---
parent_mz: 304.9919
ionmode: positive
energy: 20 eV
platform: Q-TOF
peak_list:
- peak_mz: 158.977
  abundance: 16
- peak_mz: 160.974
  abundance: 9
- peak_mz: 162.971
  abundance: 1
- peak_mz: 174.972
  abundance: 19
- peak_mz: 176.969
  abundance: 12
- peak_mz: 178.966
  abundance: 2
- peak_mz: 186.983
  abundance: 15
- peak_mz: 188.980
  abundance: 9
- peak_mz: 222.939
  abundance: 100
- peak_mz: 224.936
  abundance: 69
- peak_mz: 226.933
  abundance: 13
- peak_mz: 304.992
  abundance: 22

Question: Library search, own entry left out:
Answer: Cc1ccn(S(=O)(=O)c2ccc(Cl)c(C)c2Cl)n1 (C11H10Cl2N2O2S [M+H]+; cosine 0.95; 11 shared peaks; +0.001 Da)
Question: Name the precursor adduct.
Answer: [M+H]+
Question: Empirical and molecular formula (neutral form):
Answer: C11H10Cl2N2O2S
Question: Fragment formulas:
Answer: 222.939 C7H5Cl2O2S+, 158.977 C7H5Cl2+
Question: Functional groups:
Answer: benzene ring, pyrazole, aryl chloride
Question: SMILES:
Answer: O=S(=O)(c1cc(C)c(Cl)cc1Cl)n1ccc(C)n1
